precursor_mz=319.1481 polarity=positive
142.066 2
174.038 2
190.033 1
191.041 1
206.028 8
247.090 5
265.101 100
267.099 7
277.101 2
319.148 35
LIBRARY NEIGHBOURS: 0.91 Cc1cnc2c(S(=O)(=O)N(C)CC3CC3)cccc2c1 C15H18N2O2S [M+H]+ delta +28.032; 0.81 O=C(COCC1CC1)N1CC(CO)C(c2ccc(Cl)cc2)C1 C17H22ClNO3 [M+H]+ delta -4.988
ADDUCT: [M+H]+
NEUTRAL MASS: 318.1402
FORMULA: C17H22N2O2S
FRAGMENTS: 265.101 C13H17N2O2S+; 247.090 C13H15N2OS+; 206.028 C10H8NO2S+
SMILES: S(=O)(=O)(c1cccc2cc(C)cnc12)N(CCC)CC1CC1
INSTRUMENT: Bruker timsTOF Pro 2
COLLISION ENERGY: 20 eV
CCS: 173.3
